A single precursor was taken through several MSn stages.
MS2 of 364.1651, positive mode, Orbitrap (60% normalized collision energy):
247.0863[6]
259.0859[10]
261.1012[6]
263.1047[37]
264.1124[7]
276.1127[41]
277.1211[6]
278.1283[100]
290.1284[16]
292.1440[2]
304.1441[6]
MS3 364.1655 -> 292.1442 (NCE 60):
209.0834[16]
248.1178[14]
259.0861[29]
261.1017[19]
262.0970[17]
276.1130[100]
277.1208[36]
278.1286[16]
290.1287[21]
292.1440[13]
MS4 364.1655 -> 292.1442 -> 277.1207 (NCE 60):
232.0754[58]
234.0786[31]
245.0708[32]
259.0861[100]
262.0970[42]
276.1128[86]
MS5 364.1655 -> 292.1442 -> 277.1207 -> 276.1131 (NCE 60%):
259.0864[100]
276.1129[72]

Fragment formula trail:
C21H22N3O3+ -(C3H4O2)-> C18H18N3O+ -(CH3)-> C17H15N3O+ -(H)-> C17H14N3O+
{"adduct": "[M+H]+", "formula": "C21H21N3O3", "name": "Ozenoxacin", "smiles": "CNc1ncc(-c2ccc3c(=O)c(C(=O)O)cn(C4CC4)c3c2C)cc1C"}
